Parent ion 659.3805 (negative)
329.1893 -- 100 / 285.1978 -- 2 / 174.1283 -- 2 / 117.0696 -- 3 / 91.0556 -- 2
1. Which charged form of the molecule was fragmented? [2M-H]-
2. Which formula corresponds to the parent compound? C19H26N2O3
3. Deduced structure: O=C(O)C1CCN(C(=O)N2CCC(Cc3ccccc3)CC2)CC1
4. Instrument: Bruker timsTOF Pro 2
5. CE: 60 eV
6. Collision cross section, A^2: 271.5
